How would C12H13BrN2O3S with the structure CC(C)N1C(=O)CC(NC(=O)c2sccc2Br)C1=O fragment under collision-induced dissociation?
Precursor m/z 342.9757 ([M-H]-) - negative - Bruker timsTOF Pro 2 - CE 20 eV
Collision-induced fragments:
abundant [> 30 %]:
160.9062 [C4H2BrS-] / 181.0609 [C8H9N2O3-]
less abundant [5–30 %]:
111.0563 [C5H7N2O-] / 342.9774 [C12H12BrN2O3S-]
low abundance [≤ 5 %]:
78.9190 [Br-]
CCS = 168.9
